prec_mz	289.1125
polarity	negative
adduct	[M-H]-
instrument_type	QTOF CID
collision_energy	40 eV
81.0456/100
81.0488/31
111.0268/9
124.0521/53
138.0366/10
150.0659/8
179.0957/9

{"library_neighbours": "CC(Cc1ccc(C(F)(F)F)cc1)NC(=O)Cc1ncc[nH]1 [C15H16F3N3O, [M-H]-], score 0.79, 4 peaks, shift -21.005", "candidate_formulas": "C14H18N4OS (-1.2 ppm), C8H17F3N4O4 (-1.4 ppm), C16H19ClN2O (+4.1 ppm), C11H19FN4O2S (-5.2 ppm), C9H13F3N8 (-6.0 ppm); 30 CHNOPSFCl formulas within 10 ppm", "formula": "C14H18N4OS", "smiles": "Cc1cc(C(=O)NCCN2CCc3sccc3C2)[nH]n1"}
